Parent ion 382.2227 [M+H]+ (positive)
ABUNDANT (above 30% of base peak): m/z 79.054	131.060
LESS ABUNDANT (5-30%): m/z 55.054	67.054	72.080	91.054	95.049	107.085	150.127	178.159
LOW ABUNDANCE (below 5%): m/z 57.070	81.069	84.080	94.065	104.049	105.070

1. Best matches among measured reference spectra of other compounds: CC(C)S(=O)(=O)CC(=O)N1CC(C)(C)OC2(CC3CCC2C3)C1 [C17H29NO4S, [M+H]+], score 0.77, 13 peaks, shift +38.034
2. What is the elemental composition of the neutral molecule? C21H27N5O2
3. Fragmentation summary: 178.159 C12H20N+, 150.127 C10H16N+, 107.085 C8H11+, 79.054 C6H7+, 72.080 C4H10N+
4. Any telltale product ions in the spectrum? 91.054 = benzyl/tropylium
5. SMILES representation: CC1(C)CN(C(=O)Cc2ccc(-n3cnnn3)cc2)CC2(CC3CCC2C3)O1
6. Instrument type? Orbitrap ID-X
7. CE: NCE 60
